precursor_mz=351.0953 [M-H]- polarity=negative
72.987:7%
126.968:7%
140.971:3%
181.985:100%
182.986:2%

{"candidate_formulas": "C11H16F3N6O2P (+0.4 ppm), C15H20N4O2S2 (-0.5 ppm), C12H13FN8O4 (-5.1 ppm); 108 CHNOPSFCl formulas within 10 ppm", "formula": "C15H20N4O2S2", "fragments": "181.985 C6H4N3S2-", "smiles": "CCOC1CC(CCNC(=O)Nc2nnc(-c3ccsc3)s2)C1", "name": "3-[2-(3-ethoxycyclobutyl)ethyl]-1-[5-(thiophen-3-yl)-1,3,4-thiadiazol-2-yl]urea", "instrument": "Bruker timsTOF Pro 2", "collision_energy": "40 eV", "ccs": "203.5"}
